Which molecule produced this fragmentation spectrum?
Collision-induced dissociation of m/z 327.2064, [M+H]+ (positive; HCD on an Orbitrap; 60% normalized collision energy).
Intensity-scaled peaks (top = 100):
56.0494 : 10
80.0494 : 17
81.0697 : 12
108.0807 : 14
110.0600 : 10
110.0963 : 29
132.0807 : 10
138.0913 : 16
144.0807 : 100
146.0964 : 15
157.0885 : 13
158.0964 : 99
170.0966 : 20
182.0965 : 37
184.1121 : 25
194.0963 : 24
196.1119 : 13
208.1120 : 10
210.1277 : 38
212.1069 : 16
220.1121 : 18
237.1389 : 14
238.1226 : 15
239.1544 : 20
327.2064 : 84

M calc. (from [M+H]+): 327.2064 - 1.0073 = 326.1991 Da
Searched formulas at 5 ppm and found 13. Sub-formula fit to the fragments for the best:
C10H24F2N8O2 +0.3 ppm, 64%
C20H26N2O2 -0.9 ppm, 97%
C13H23FN8O +3.8 ppm, 86%
The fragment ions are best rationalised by C20H26N2O2 (delta -0.9 ppm, RDBE 9).
Reading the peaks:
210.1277 C15H16N+, loss of C5H11NO2
184.1121 C13H14N+, loss of C7H13NO2
182.0965 C13H12N+, loss of C7H15NO2
158.0964 C11H12N+, loss of C9H15NO2
144.0807 C10H10N+, loss of C10H17NO2
What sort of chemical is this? Alkaloids and derivatives > Ajmaline-sarpagine alkaloids
Known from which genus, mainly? Rauvolfia
Solution: ajmaline (C20H26N2O2), SMILES CCC1C2CC3C4N(C)c5ccccc5C45CC(C2C5O)N3C1O.
